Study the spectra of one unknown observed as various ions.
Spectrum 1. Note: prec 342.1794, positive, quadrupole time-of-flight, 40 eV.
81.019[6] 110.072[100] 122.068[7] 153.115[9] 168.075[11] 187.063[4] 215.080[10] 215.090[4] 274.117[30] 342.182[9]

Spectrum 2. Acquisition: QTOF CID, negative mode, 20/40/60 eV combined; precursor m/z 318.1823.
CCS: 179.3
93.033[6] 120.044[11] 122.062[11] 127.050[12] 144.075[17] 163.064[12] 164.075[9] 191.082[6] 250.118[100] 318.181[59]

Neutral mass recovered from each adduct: 319.1902 from 342.1794 as [M+Na]+; 319.1896 from 318.1823 as [M-H]-.
1. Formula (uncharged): C17H25N3O3
2. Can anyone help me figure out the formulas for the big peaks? from the [M+Na]+ precursor, 274.117 C12H17N3NaO3+, 215.080 C12H11N2O2+, 168.075 C5H11N3NaO2+, 122.068 C4H9N3Na+, 110.072 C5H8N3+
3. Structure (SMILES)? CN(CC(N)=O)CC(=O)NCc1ccccc1OC1CCCC1
4. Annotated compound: 2-[(carbamoylmethyl)(methyl)amino]-N-{[2-(cyclopentyloxy)phenyl]methyl}acetamide
